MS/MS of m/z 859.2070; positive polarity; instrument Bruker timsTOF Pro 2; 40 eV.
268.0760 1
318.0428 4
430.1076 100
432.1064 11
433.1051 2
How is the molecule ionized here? [2M+H]+
Exact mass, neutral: 429.0995
Determine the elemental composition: C20H19N3O6S
Precursor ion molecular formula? C40H39N6O12S2+
Exercise: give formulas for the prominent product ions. 318.0428 C15H12NO5S+
Enter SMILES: Cc1noc(NS(=O)(=O)c2ccc(NC(=O)C3COc4ccccc4O3)cc2)c1C
